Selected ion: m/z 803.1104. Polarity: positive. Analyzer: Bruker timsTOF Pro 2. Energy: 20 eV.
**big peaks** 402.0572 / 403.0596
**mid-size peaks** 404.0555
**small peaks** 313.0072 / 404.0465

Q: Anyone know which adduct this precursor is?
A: [2M+H]+
Q: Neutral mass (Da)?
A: 401.0504
Q: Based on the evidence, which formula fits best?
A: C18H15N3O4S2
Q: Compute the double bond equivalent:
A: 13
Q: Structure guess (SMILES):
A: O=C(O)CCNC(=O)c1ccc(NC(=O)c2cnc(-c3ccsc3)s2)cc1
